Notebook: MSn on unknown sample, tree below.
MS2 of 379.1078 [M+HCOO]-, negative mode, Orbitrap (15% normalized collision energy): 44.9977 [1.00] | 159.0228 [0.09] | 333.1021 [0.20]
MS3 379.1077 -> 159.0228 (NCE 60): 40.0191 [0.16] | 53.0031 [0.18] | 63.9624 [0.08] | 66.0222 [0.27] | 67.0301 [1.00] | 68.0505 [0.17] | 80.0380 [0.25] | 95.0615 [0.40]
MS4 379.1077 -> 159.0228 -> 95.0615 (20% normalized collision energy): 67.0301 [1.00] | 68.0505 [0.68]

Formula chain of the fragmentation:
C16H19N4O5S- -(C11H12N2O3)-> C5H7N2O2S- -(O2S)-> C5H7N2-
So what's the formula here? C15H18N4O3S. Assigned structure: CCn1cc(S(=O)(=O)N2CCCc3c(C(N)=O)cccc32)cn1.
